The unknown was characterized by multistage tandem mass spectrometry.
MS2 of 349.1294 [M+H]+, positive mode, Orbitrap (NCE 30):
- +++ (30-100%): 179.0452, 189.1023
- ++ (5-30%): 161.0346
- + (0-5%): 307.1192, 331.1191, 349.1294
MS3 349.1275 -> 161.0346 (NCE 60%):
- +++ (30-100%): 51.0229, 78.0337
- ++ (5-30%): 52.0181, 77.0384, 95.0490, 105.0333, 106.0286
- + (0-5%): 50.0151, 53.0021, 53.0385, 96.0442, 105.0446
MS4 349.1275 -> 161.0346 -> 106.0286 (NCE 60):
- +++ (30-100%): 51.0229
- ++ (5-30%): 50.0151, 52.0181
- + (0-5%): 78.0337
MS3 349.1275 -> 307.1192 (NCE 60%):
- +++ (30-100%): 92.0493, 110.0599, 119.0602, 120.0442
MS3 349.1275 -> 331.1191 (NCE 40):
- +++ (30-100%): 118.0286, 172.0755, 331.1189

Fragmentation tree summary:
C19H17N4O3+ -(C11H12N2O)-> C8H5N2O2+ -(C2HNO)-> C6H4NO+
C19H17N4O3+ -(C2H2O)-> C17H15N4O2+
C19H17N4O3+ -(H2O)-> C19H15N4O2+
1. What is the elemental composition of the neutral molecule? C19H16N4O3
2. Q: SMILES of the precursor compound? Cc1nc(-c2cccc(NC(=O)c3cc(-c4ccco4)[nH]n3)c2)oc1C
